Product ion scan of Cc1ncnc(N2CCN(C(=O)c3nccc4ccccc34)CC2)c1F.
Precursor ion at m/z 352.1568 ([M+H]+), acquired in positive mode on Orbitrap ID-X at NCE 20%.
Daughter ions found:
dominant [above 30% of base peak]	352.1562 [C19H19FN5O+]
intermediate [5-30%]	146.0599, 154.0773 [C7H9FN3+]
minor [below 5%]	174.0550, 199.0866 [C12H11N2O+]
